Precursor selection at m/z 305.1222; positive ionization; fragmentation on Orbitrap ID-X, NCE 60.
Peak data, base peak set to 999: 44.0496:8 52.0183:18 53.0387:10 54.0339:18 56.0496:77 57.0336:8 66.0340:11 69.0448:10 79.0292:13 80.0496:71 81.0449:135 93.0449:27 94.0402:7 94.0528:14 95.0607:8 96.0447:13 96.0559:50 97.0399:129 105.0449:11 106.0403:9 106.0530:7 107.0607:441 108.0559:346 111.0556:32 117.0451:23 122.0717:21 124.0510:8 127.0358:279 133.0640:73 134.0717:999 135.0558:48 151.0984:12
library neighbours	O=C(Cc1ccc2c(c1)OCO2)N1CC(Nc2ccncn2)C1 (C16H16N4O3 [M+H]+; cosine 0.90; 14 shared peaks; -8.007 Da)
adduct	[M+H]+
neutral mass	304.1136
formula	C15H14F2N4O
groups	amide; benzene ring; aryl fluoride
smiles	O=C(Cc1ccc(F)cc1F)NC1CN(c2cnccn2)C1
name	2-(2,4-difluorophenyl)-N-[1-(pyrazin-2-yl)azetidin-3-yl]acetamide
